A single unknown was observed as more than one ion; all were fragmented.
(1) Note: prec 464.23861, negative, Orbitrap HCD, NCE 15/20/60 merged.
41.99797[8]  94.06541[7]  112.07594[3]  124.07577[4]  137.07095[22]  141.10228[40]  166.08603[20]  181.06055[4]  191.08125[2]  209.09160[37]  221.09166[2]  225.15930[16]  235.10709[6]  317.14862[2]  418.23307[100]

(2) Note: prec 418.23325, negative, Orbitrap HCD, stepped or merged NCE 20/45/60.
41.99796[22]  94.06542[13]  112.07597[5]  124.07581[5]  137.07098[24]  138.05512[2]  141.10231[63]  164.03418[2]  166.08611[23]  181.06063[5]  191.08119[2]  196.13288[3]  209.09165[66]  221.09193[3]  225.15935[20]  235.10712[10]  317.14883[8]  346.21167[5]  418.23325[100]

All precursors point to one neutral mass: 419.2404 from 464.23861 as [M+HCOO]-, 419.2405 from 418.23325 as [M-H]-.
FORMULA: C22H33N3O5
FRAGMENTS: from the [M-H]- precursor, 209.09165 C10H13N2O3-, 166.08611 C9H12NO2-, 141.10231 C7H13N2O-, 137.07098 C7H9N2O-, 41.99796 CNO-
SMILES: CCOC(=O)c1c(C)[nH]c(C(=O)N2CCC(CC(=O)NCC3CCCO3)CC2)c1C
